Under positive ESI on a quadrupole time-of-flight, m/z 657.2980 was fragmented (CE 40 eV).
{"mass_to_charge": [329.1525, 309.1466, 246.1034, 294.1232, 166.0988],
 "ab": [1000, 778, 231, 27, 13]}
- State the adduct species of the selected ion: [2M+H]+
- Monoisotopic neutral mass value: 328.1448
- So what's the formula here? C16H17FN6O
- Determine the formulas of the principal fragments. 329.1525 C16H18FN6O+, 246.1034 C13H13FN3O+
- Inferred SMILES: COC1CC(c2nncn2C)N(c2ncnc3cccc(F)c23)C1
- Name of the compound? 5-fluoro-4-[(2S,4R)-4-methoxy-2-(4-methyl-4H-1,2,4-triazol-3-yl)pyrrolidin-1-yl]quinazoline
